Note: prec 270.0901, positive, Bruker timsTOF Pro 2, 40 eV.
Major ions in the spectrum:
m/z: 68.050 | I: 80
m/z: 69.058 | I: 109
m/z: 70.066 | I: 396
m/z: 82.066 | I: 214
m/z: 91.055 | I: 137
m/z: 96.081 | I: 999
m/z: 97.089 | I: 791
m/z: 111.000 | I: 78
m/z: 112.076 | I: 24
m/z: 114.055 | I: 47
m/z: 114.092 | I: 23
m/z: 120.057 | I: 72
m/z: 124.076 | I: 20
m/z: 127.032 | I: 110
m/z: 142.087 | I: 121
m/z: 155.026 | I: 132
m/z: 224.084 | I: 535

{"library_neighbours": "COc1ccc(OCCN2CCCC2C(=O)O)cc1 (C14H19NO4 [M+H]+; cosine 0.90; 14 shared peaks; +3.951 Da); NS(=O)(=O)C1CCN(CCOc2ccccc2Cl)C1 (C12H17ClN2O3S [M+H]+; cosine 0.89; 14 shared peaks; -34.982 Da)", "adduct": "[M+H]+", "neutral_mass": "269.0819", "candidate_formulas": "C13H16ClNO3 (+3.5 ppm), C7H17ClN5O2P (+7.4 ppm), C16H12FNO2 (-8.9 ppm); 27 CHNOPSFCl formulas within 10 ppm", "formula": "C13H16ClNO3", "fragments": "224.084 C12H15ClNO+, 97.089 C6H11N+, 96.081 C6H10N+", "groups": "carboxylic acid, tertiary amine, benzene ring, pyrrolidine, aryl chloride", "smiles": "O=C(O)C1CCCN1CCOc1ccc(Cl)cc1"}
